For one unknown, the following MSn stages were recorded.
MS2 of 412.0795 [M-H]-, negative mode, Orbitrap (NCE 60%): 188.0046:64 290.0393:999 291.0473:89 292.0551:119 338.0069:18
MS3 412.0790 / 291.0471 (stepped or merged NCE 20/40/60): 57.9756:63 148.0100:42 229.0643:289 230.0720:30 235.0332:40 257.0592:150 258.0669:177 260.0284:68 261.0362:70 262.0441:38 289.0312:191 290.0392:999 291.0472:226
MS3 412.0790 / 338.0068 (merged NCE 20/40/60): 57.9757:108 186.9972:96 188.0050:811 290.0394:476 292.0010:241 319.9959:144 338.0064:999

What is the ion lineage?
C20H18N3O3S2-, minus C4H10O gives C16H8N3O2S2-
1. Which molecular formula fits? C20H19N3O3S2
2. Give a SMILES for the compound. C(C)(C)(C)S(=O)(=O)c1cc2c(Nc3ccc4scnc4c3)ccnc2cc1O
